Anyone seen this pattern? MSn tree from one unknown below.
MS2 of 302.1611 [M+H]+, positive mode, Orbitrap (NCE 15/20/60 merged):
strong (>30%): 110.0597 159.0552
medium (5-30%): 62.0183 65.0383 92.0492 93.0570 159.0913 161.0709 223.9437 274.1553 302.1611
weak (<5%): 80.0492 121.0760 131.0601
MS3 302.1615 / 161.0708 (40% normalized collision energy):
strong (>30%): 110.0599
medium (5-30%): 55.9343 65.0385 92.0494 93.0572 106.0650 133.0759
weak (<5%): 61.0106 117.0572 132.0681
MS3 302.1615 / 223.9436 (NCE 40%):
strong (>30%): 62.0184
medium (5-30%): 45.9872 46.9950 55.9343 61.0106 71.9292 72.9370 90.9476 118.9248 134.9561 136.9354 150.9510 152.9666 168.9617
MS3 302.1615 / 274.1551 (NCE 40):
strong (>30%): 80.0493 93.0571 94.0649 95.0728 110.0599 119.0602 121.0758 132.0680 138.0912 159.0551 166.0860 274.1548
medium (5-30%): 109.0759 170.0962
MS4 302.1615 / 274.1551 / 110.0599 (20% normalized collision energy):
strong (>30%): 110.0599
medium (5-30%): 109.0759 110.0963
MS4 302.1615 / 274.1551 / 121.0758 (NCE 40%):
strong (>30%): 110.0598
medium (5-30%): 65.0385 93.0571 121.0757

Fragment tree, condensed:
C15H20N5O2+, minus N2 gives C15H20N3O2+, minus C9H12N2O gives C6H8NO+
Formula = C15H19N5O2
Smiles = C(c1ccccn1)n1cc(C(=O)N2CCOCCC2C)nn1
Name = 5-methyl-4-{1-[(pyridin-2-yl)methyl]-1H-1,2,3-triazole-4-carbonyl}-1,4-oxazepane
